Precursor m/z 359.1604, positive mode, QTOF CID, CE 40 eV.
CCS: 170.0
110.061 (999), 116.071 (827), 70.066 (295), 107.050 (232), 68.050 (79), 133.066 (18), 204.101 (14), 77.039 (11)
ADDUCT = [M+H]+
FORMULA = C19H22N2O5
FRAGMENTS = 116.071 C5H10NO2+; 110.061 C6H8NO+; 107.050 C7H7O+; 70.066 C4H8N+; 68.050 C4H6N+
SMILES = Cc1noc(C)c1COc1ccc(CC(=O)N2CCCC2C(=O)O)cc1
NAME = (2R)-1-(2-{4-[(3,5-dimethyl-1,2-oxazol-4-yl)methoxy]phenyl}acetyl)pyrrolidine-2-carboxylic acid
